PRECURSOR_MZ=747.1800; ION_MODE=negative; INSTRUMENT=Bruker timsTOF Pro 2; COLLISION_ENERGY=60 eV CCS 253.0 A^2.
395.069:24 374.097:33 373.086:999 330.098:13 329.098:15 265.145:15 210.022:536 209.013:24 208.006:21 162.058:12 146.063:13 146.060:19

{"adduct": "[2M-H]-", "neutral_mass": "374.0936", "formula": "C18H18N2O5S", "fragments": "373.086 C18H17N2O5S-; 210.022 C9H8NO3S-", "smiles": "CCc1ccc(C(=O)O)cc1NS(=O)(=O)c1ccc2c(c1)CCC(=O)N2", "name": "4-ethyl-3-(2-oxo-1,2,3,4-tetrahydroquinoline-6-sulfonamido)benzoic acid"}
